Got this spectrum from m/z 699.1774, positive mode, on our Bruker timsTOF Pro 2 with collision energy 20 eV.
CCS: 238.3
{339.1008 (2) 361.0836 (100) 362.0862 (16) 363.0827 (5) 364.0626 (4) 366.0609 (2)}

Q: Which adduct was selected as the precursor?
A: [2M+Na]+
Q: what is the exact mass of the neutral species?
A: 338.0936
Q: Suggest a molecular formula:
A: C15H18N2O5S
Q: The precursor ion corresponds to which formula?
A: C30H36N4NaO10S2+
